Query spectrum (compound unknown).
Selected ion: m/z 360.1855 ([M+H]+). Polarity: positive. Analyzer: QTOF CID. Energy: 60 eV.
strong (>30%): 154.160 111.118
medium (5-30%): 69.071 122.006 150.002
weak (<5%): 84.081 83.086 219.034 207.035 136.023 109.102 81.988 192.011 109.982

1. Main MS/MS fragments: 154.160 C10H20N+; 111.118 C8H15+; 84.081 C5H10N+; 83.086 C6H11+; 69.071 C5H9+
2. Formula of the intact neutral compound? C18H25N5OS
3. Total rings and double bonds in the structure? 9
4. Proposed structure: CN(Cc1nnc2n(C)c(=O)c3sccc3n12)C1CCC(C)(C)CC1
